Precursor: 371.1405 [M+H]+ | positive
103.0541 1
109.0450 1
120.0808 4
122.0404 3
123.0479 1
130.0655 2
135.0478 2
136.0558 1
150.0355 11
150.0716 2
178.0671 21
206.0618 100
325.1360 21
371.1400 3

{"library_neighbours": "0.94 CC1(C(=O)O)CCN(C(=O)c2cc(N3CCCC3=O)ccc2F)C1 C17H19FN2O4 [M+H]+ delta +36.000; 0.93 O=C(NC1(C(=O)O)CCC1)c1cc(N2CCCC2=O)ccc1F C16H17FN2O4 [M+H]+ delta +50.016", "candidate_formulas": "C20H19FN2O4 (+0.9 ppm), C10H17F3N8O4 (+2.0 ppm), C15H17F3N6O2 (-8.9 ppm), C17H23ClN2O5 (+9.9 ppm); 107 CHNOPSFCl formulas within 10 ppm", "formula": "C20H19FN2O4", "fragments": "325.1360 C19H18FN2O2+, 206.0618 C11H9FNO2+, 178.0671 C10H9FNO+, 150.0355 C8H5FNO+, 120.0808 C8H10N+", "name": "(2S)-2-{[2-fluoro-5-(2-oxopyrrolidin-1-yl)phenyl]formamido}-3-phenylpropanoic acid", "smiles": "O=C(NC(Cc1ccccc1)C(=O)O)c1cc(N2CCCC2=O)ccc1F", "instrument": "Bruker timsTOF Pro 2", "collision_energy": "20/40/60 eV combined", "ccs": "184.7"}
